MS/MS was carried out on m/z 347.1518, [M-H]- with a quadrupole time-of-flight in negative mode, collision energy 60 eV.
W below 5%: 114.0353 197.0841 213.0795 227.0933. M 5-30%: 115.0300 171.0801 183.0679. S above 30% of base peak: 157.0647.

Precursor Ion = C20H19N4O2-
Formula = C20H20N4O2
Groups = amide; benzene ring; morpholine
Smiles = Cc1nnc(-c2ccc(C(=O)N3CCOCC3c3ccccc3)cc2)[nH]1
